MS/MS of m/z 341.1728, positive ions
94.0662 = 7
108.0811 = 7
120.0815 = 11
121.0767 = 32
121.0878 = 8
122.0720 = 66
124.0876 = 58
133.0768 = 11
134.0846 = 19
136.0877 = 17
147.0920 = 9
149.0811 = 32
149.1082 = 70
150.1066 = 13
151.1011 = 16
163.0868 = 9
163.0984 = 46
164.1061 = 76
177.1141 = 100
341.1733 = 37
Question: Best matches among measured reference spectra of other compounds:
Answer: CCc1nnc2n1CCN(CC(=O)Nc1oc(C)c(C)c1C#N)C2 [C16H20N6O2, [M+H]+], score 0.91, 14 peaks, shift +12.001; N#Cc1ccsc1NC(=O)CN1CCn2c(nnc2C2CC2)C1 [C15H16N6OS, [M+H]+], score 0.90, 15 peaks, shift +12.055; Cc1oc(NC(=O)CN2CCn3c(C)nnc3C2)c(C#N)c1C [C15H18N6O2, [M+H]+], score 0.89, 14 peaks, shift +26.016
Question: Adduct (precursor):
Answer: [M+H]+
Question: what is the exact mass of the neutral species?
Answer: 340.1648
Question: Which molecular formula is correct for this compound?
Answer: C17H20N6O2
Question: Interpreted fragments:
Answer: 177.1141 C9H13N4+; 149.1082 C9H13N2+; 122.0720 C6H8N3+
Question: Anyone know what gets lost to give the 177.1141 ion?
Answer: C8H8N2O2
Question: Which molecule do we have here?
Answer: N-(3-cyano-4,5-dimethylfuran-2-yl)-2-{3-cyclopropyl-5H,6H,7H,8H-[1,2,4]triazolo[4,3-a]pyrazin-7-yl}acetamide
Question: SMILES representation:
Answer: Cc1oc(NC(=O)CN2CCn3c(nnc3C3CC3)C2)c(C#N)c1C
Question: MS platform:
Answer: Bruker timsTOF Pro 2
Question: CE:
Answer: 40 eV
Question: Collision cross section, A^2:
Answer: 177.6
